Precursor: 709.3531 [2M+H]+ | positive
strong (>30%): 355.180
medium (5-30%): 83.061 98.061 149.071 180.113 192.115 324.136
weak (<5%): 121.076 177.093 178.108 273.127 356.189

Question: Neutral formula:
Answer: C16H26N4O3S
Question: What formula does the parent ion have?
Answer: C32H53N8O6S2+
Question: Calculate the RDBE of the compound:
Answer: 6
Question: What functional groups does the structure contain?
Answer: lactam, sulfonamide, imidazole
Question: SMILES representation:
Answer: C(C1CCCC1)S(=O)(=O)NCC1CC(=O)N(C)C1c1nccn1C
Question: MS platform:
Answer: Bruker timsTOF Pro 2
Question: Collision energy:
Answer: 60 eV
Question: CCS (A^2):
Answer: 269.4
